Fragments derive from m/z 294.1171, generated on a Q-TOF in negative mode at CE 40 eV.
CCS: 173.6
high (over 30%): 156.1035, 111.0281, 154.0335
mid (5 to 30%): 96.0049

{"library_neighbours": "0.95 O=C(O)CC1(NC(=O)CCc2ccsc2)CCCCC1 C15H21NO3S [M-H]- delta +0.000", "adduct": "[M-H]-", "formula": "C15H21NO3S", "fragments": "156.1035 C8H14NO2-, 154.0335 C7H8NOS-, 111.0281 C6H7S-, 96.0049 C5H4S-", "name": "2-[3-(thiophen-3-yl)propanamido]cycloheptane-1-carboxylic acid", "smiles": "O=C(CCc1ccsc1)NC1CCCCCC1C(=O)O"}
